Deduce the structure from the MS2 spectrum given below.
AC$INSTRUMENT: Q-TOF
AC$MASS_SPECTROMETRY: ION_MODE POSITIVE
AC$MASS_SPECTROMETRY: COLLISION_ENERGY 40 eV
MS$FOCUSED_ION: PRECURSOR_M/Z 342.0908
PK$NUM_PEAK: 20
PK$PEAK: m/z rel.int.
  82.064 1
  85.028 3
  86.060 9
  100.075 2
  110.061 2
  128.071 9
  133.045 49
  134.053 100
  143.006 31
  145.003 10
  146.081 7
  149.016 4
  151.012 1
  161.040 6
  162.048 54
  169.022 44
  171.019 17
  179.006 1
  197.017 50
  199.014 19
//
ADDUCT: [M+H]+
FORMULA: C16H17ClFNO4
SMILES: O=C(O)CC1CN(C(=O)C2CC2c2c(F)cccc2Cl)CCO1
